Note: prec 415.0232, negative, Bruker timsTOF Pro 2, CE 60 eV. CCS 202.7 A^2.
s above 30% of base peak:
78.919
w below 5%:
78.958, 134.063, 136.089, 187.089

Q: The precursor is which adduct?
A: [M-H]-
Q: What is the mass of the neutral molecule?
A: 416.0306
Q: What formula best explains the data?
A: C18H17BrN4OS
Q: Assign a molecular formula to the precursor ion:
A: C18H16BrN4OS-
Q: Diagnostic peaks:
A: 78.919 = bromide
Q: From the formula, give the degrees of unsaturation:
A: 12
Q: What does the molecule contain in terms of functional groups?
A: amide; benzene ring; pyrazole; thiazole; aryl bromide
Q: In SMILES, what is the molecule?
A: Cn1nc2c(c1NC(=O)Cc1csc(-c3cccc(Br)c3)n1)CCC2
